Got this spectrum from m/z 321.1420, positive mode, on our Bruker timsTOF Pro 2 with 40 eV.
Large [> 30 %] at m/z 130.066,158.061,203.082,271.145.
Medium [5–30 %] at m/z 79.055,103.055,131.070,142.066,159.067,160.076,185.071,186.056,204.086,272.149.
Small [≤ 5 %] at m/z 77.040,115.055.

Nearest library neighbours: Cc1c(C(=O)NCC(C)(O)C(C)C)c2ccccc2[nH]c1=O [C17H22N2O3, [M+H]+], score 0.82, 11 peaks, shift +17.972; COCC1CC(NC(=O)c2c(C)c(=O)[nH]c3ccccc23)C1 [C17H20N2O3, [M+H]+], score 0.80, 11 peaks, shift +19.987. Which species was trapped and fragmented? [M+H]+. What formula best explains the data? C17H18F2N2O2. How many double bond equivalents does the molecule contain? 9. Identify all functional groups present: amide; benzene ring; pyridine. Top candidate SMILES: Cc1c(C(=O)NCC2C(C)(C)C2(F)F)c2ccccc2[nH]c1=O. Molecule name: N-[(2,2-difluoro-3,3-dimethylcyclopropyl)methyl]-3-methyl-2-oxo-1,2-dihydroquinoline-4-carboxamide.
